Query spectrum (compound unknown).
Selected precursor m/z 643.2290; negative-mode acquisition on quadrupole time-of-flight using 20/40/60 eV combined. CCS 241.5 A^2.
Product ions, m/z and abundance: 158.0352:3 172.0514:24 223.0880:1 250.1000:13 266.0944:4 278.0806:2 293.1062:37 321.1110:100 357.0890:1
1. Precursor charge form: [2M-H]-
2. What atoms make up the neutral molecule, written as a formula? C16H14N6O2
3. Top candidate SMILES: Cc1ccc(NC(=O)c2cccc(C(N)=O)c2)cc1-n1cnnn1
